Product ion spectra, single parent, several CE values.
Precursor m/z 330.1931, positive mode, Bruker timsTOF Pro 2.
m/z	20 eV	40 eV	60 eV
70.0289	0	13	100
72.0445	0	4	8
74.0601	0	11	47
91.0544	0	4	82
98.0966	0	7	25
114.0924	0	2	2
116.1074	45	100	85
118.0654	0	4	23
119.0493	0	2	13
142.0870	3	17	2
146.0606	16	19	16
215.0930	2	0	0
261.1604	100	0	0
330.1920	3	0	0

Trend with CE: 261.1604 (C15H21N2O2+) dominant early, 70.0289 (C3H4NO+) dominant late.
Ionization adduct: [M+H]+. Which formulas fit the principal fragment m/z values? 261.1604 C15H21N2O2+; 146.0606 C9H8NO+; 142.0870 C7H12NO2+; 119.0493 C8H7O+; 118.0654 C8H8N+; 116.1074 C6H14NO+; 98.0966 C6H12N+; 91.0544 C7H7+. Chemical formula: C17H23N5O2. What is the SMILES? CCC1CN(C(=O)NCc2ccc(Cn3cncn3)cc2)CCO1.
